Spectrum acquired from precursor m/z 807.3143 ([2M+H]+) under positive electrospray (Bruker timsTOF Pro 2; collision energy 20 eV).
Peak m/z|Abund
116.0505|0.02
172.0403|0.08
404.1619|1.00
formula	C23H21N3O4
rdbe	15
smiles	c12ccccc1c(C(=O)N1CC(CC3COCC(=O)N3)c3ccccc31)c[nH]c2=O
